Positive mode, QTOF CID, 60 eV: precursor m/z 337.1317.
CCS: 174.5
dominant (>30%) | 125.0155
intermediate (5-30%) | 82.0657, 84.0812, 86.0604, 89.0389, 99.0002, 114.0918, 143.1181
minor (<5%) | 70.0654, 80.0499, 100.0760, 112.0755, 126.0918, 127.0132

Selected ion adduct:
[M+H]+
What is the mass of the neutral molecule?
336.1241
What's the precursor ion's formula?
C17H22ClN2O3+
Major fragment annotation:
125.0155 C7H6Cl+; 89.0389 C7H5+; 82.0657 C5H8N+
Ion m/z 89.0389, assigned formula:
C7H5+
Which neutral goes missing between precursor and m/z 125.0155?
C10H16N2O3
Deduce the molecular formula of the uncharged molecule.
C17H21ClN2O3
What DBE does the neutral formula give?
8
Which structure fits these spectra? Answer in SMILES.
CC(=O)N1CCOC2CCN(C(=O)Cc3ccccc3Cl)CC21
